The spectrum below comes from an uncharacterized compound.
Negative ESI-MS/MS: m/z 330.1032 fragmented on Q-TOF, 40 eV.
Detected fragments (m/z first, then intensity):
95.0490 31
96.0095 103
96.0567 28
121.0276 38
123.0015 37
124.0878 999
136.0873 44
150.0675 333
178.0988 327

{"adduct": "[M-H]-", "formula": "C15H17N5O2S", "smiles": "c1(NC(=O)CCc2nc(-c3ccsc3)no2)cc(CCC)[nH]n1"}
